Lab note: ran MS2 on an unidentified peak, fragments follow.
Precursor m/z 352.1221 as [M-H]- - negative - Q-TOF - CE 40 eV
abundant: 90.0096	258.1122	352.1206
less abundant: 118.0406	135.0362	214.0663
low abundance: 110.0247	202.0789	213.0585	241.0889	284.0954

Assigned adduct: [M-H]-. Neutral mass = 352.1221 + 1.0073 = 353.1294 Da.
10 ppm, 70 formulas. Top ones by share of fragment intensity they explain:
C10H18ClF2N9O +0.8 ppm, 100%
C18H16FN5O2 +1.6 ppm, 100%
C13H17ClFN9 +4.0 ppm, 100%
Coverage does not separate C18H16FN5O2 from C13H17ClFN9; the formula is C18H16FN5O2 (+1.6 ppm, RDBE 13).
Fragment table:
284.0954 C14H11FN5O-, loss of C4H4O
241.0889 C13H10FN4-, loss of C5H5NO2
213.0585 C11H6FN4-, loss of C7H9NO2
118.0406 C6H4N3-, loss of C12H11FN2O2
110.0247 C5H4NO2-, loss of C13H11FN4
90.0096 C4N3-, loss of C14H15FN2O2
Correct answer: N#Cc1c(CCCNC(=O)c2ccoc2)nn(-c2ccc(F)cc2)c1N with formula C18H16FN5O2
